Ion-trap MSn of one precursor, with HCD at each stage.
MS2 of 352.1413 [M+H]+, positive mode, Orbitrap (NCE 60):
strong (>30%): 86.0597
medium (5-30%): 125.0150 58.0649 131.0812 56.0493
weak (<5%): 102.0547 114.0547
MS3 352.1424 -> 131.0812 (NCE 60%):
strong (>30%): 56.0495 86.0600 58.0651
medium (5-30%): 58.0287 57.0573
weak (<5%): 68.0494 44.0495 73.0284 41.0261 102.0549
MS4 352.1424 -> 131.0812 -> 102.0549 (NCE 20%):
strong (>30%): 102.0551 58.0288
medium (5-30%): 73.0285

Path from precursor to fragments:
C17H23ClN3O3+ -(C12H12ClNO)-> C5H11N2O2+ -(CH3N)-> C4H8NO2+
FORMULA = C17H22ClN3O3
SMILES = c1cc(Cl)ccc1C1(CNC(=O)N2CCOC(C(N)=O)C2)CCC1
